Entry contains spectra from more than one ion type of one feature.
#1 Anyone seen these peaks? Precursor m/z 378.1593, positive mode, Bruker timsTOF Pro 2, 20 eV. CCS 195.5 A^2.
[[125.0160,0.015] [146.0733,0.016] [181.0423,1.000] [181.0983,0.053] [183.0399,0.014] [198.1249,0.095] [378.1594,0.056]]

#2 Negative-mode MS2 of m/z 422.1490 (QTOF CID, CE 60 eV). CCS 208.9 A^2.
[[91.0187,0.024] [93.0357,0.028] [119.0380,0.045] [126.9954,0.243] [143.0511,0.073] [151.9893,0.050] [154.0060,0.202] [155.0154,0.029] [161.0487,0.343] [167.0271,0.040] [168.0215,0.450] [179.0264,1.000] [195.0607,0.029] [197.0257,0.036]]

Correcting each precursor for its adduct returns 377.1520 from 378.1593 as [M+H]+, 377.1508 from 422.1490 as [M+HCOO]-.
1. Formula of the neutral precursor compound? C19H24ClN3O3
2. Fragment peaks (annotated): from the [M+HCOO]- precursor, 179.0264 C10H8ClO-; 168.0215 C8H7ClNO-; 154.0060 C7H5ClNO-; 143.0511 C10H7O-; 126.9954 C6H4ClO-
3. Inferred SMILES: CCCc1noc(CCCC(=O)NC2CCCOc3cc(Cl)ccc32)n1
4. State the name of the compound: N-(8-chloro-2,3,4,5-tetrahydro-1-benzoxepin-5-yl)-4-(3-propyl-1,2,4-oxadiazol-5-yl)butanamide
